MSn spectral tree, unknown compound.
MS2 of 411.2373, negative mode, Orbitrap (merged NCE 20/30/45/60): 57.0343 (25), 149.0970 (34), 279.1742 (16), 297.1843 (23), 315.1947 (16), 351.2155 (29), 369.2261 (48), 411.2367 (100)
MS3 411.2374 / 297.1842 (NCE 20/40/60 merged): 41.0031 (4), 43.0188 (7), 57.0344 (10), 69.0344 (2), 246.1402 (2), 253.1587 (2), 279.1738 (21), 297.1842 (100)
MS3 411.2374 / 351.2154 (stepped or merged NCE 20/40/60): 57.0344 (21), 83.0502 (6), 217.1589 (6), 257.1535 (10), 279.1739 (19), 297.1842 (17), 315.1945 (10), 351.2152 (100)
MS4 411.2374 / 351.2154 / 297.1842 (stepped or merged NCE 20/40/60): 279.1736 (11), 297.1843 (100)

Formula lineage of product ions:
C22H35O7-, minus C2H10O5 gives C20H25O2-
C22H35O7-, minus C2H4O2 gives C20H31O5-, minus H6O3 gives C20H25O2-
{"adduct": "[M-H]-", "formula": "C22H36O7", "class": "Diterpenoids", "name": "Grayanotoxin i", "smiles": "CC(=O)OC1C2CCC3C(C)(O)C4CC(O)C(C)(C)C4(O)C(O)CC13CC2(C)O", "main_family": "Ericaceae"}
